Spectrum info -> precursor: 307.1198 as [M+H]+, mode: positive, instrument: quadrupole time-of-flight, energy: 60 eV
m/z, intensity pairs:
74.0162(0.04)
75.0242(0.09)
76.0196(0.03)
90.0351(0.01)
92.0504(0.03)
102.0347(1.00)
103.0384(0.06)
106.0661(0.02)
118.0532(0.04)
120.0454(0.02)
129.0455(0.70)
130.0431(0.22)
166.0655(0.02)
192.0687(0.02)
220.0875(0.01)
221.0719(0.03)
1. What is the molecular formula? C17H14N4O2
2. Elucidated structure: CNC(=O)c1cccc(NC(=O)c2cnc3ccccc3n2)c1
